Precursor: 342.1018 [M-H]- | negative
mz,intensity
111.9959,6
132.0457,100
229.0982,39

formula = C18H18ClN3O2
fragments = 229.0982 C13H13N2O2-, 132.0457 C8H6NO-, 111.9959 C5H3ClN-
smiles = Cc1ccc(C(=O)NCC2CC2)cc1NC(=O)c1ccncc1Cl
instrument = Bruker timsTOF Pro 2
collision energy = 40 eV
ccs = 187.8
